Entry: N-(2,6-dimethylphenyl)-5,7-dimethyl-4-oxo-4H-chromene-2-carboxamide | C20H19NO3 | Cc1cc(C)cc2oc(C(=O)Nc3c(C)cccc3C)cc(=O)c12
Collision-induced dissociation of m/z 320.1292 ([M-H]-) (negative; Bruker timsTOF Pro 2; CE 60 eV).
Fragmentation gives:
#m/z  intensidad  asignación
173.061  100  C11H9O2-
172.053  41  C11H8O2-
129.070  34  C10H9-
147.045  14
131.049  8  C9H7O-
158.037  8  C10H6O2-
145.065  7  C10H9O-
130.042  7  C9H6O-
128.062  5  C10H8-
91.054  4  C7H7-
105.033  3
174.058  2
